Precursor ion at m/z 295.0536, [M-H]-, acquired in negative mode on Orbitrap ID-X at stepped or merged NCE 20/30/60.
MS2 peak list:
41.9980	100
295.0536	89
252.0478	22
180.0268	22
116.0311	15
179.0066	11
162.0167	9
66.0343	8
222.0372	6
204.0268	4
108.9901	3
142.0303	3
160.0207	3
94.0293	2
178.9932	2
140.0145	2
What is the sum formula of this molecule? C10H11F3N2O5. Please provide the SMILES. O=c1[nH]c(=O)n(C2CC(O)C(CO)O2)cc1C(F)(F)F. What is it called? Trifluridine.
